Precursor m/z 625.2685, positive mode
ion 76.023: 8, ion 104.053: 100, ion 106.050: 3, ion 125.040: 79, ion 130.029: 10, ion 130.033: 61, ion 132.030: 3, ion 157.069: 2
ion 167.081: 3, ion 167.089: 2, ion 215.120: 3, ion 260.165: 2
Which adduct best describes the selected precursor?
[2M+H]+
Molecular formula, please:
C15H21FN2O2S
Structural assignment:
CC(C)Oc1ccc(CNC(=O)N2CCSCC2)cc1F
MS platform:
Bruker timsTOF Pro 2
Which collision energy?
60 eV
Collision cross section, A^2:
249.1
